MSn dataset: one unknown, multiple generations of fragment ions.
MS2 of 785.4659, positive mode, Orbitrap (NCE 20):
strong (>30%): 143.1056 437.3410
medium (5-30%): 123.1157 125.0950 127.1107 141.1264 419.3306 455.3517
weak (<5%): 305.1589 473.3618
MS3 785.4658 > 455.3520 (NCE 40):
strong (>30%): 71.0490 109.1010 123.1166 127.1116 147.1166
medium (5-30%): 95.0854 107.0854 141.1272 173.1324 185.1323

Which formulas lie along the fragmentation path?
C41H69O14+ -(C11H22O11)-> C30H47O3+
Selected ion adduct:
[M+H]+
Formula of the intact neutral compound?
C41H68O14
What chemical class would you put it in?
Steroids and steroid derivatives
Proposed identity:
Isoastragaloside IV
Top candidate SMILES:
CC(C)(OC1OC(CO)C(O)C(O)C1O)C1CCC(C)(C2C(O)CC3(C)C4CC(O)C5C(C)(C)C(OC6OCC(O)C(O)C6O)CCC56CC46CCC23C)O1
Family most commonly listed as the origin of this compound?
Fabaceae
